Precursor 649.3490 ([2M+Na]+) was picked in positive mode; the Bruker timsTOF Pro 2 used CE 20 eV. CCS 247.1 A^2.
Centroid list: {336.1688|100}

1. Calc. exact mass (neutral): 313.1790
2. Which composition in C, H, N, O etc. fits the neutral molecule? C18H23N3O2
